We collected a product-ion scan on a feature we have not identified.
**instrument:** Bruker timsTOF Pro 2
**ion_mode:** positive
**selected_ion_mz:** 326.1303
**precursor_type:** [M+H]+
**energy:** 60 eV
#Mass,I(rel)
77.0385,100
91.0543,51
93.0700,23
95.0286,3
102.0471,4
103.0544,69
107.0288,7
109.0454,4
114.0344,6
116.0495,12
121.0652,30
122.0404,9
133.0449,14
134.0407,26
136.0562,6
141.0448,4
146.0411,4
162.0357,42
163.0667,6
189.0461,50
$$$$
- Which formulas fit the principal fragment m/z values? 103.0544 C8H7+, 91.0543 C7H7+, 77.0385 C6H5+
- What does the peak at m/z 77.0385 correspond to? C6H5+
- The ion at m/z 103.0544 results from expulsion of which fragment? C10H10FN3O2
- Informative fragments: 109.0454 = fluorobenzyl, 91.0543 = benzyl/tropylium, 77.0385 = phenyl
- Elemental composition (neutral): C18H16FN3O2
- Structural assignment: n1[nH]cc(C(=O)NC(C)c2cccc(O)c2)c1-c1ccccc1F
